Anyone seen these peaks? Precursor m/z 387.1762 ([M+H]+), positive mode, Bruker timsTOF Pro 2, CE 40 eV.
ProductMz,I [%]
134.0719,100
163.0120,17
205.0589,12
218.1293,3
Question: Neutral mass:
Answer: 386.1678
Question: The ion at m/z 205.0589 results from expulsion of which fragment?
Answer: C8H14N4O
Question: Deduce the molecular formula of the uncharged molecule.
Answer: C16H21F3N6O2
Question: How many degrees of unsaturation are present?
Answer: 8
Question: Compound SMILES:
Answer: COCc1nc2n(n1)CC(NC(=O)c1cnn(C(C)C)c1C(F)(F)F)CC2
